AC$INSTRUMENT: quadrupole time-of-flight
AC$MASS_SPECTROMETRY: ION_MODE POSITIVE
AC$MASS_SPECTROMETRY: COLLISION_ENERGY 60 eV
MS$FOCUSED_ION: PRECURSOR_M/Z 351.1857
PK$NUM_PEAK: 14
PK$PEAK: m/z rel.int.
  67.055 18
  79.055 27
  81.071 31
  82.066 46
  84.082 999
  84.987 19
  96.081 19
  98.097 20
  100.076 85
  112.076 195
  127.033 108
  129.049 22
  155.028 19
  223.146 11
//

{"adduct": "[M+H]+", "formula": "C17H26N4O2S", "smiles": "CC(C)c1nnc(C(=O)N2CCC(CN3CCCCC3=O)CC2)s1", "name": "1-({1-[5-(propan-2-yl)-1,3,4-thiadiazole-2-carbonyl]piperidin-4-yl}methyl)piperidin-2-one"}
